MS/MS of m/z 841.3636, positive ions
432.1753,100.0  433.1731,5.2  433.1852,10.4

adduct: [2M+Na]+
neutral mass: 409.1862
formula: C20H23N7O3
instrument: Bruker timsTOF Pro 2
collision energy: 20/40/60 eV combined
ccs: 275.7
